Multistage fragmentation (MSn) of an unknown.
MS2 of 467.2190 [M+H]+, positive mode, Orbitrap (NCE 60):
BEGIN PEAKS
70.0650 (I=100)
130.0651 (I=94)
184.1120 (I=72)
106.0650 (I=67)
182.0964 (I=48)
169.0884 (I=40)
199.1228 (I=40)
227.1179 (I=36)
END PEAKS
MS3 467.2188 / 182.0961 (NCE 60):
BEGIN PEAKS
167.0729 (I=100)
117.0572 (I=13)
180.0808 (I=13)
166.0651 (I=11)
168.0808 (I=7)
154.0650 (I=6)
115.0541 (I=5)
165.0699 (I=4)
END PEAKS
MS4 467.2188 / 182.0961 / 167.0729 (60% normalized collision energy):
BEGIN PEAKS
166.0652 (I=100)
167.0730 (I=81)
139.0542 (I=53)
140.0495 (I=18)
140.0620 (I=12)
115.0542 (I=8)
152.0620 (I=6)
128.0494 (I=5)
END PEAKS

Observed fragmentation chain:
C27H27N6O2+, minus C14H15N5O2 gives C13H12N+, minus CH3 gives C12H9N+
FORMULA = C27H26N6O2
SMILES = O=C(Nc1cccc(Cn2nc3ccccn3c2=O)c1)N1CCCC(c2cc3ccccc3[nH]2)C1
